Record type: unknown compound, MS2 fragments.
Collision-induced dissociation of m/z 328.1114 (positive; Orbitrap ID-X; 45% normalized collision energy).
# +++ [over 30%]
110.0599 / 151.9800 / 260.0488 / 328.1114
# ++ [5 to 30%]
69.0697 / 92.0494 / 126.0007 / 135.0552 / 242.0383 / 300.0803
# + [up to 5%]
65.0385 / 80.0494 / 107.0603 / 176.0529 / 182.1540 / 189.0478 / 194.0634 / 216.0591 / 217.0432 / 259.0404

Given [M+H]+, one obtains M = 328.1114 - 1.0073 = 327.1041 Da.
Even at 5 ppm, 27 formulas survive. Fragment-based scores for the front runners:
C17H17N3O2S -0.1 ppm, 100%
C11H16F3N3O5 -0.2 ppm, 92%
C8H19FN7O2PS -0.4 ppm, 79%
C9H19ClFN7OS -1.0 ppm, 75%
C16H19ClFNO3 +1.1 ppm, 71%
Formula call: C17H17N3O2S | -0.1 ppm | RDBE 11
Interpreting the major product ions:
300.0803 C15H14N3O2S+, loss of ethylene (C2H4)
260.0488 C12H10N3O2S+, loss of C5H8
242.0383 C12H8N3OS+, loss of C5H10O
151.9800 C6H2NO2S+, loss of C11H16N2
69.0697 C5H9+, loss of C12H9N3O2S
Substructure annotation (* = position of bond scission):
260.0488 *n1c(=O)n(Cc2ccccn2)c(=O)c2sccc21
69.0697 *CC1CCC1
With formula C17H17N3O2S, the structure that explains the spectrum is O=c1c2sccc2n(CC2CCC2)c(=O)n1Cc1ccccn1.
